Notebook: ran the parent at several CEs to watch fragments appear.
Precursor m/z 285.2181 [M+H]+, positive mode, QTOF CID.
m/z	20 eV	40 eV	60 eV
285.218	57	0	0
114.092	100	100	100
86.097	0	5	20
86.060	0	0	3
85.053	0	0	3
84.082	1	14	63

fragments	114.092 C6H12NO+, 86.097 C5H12N+, 84.082 C5H10N+
formula	C15H28N2O3
name	N-[(2,6-dimethyloxan-4-yl)methyl]-4-ethylmorpholine-3-carboxamide
smiles	CCN1CCOCC1C(=O)NCC1CC(C)OC(C)C1
